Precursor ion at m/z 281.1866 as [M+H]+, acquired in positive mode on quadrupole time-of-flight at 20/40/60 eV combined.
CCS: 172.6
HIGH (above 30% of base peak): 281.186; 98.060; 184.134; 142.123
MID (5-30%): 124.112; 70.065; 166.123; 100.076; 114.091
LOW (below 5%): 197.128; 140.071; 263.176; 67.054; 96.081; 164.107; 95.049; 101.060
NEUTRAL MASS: 280.1787
PRECURSOR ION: C15H25N2O3+
FORMULA: C15H24N2O3
RDBE: 5
SMILES: CC1CN(C(=O)CC2CCCC(=O)N2)CC2(CCC2)O1
